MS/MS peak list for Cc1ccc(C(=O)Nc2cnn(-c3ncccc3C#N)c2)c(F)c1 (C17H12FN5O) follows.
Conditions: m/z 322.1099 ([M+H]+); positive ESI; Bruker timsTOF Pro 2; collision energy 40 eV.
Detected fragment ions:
│ M/Z │ I(rel) │ annotation │
│ 137.0405 │ 999 │ C8H6FO+ │
│ 109.0452 │ 152 │ C7H6F+ │
│ 83.0301 │ 26 │  │
